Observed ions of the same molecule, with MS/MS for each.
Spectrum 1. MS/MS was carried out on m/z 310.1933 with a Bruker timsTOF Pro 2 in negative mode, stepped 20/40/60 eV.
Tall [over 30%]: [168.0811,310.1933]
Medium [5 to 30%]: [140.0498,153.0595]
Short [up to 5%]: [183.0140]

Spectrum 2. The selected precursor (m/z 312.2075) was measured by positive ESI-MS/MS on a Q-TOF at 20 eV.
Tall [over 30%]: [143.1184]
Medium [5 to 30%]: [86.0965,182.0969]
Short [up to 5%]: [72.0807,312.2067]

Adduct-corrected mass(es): 311.2006 from 310.1933 as [M-H]-, 311.2002 from 312.2075 as [M+H]+.
1. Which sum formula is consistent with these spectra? C19H25N3O
2. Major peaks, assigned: from the [M-H]- precursor, 168.0811 C12H10N-; 153.0595 C11H7N-; 140.0498 C10H6N-
3. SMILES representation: CCN(CC)C(=O)CN1CC=C(c2c[nH]c3ccccc23)CC1
4. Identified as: N,N-diethyl-2-[4-(1H-indol-3-yl)-1,2,3,6-tetrahydropyridin-1-yl]acetamide
